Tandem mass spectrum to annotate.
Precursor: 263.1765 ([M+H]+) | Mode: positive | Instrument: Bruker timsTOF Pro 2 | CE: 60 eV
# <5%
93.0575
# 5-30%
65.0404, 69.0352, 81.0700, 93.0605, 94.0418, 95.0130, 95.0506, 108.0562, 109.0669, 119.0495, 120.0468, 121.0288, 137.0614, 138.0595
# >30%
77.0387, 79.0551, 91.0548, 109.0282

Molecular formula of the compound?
C15H22N2O2
Assigned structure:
c1(C(C)C)ccoc1C(=O)N(CCC#N)C(C)(C)C
Which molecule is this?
N-tert-butyl-N-(2-cyanoethyl)-3-(propan-2-yl)furan-2-carboxamide
